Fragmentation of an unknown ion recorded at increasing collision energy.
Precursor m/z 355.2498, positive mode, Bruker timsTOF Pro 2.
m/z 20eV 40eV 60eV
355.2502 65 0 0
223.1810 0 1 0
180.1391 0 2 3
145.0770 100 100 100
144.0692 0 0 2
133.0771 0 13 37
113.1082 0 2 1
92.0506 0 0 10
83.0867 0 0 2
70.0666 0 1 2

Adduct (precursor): [M+H]+. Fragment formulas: 145.0770 C9H9N2+, 133.0771 C8H9N2+, 92.0506 C6H6N+. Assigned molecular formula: C21H30N4O. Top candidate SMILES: Cc1ccn2c(CN3CCC(NC(=O)CC4CCCC4)CC3)cnc2c1. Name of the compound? 2-cyclopentyl-N-[1-({7-methylimidazo[1,2-a]pyridin-3-yl}methyl)piperidin-4-yl]acetamide.
